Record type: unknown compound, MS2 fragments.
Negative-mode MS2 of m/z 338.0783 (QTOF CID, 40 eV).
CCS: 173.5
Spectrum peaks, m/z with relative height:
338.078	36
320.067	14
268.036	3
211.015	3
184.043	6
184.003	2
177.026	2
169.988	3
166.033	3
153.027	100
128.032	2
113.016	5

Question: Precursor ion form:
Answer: [M-H]-
Question: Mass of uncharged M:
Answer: 339.0853
Question: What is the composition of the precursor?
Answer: C15H14F2N3O2S-
Question: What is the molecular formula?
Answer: C15H15F2N3O2S
Question: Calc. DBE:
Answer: 9
Question: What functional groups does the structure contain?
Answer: amide, alcohol, aniline nitrogen, benzene ring, piperidine, thiazole, aryl fluoride
Question: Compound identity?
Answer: 1-{2-[(3,5-difluorophenyl)amino]-1,3-thiazole-4-carbonyl}piperidin-3-ol
Question: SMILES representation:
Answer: O=C(c1csc(Nc2cc(F)cc(F)c2)n1)N1CCCC(O)C1
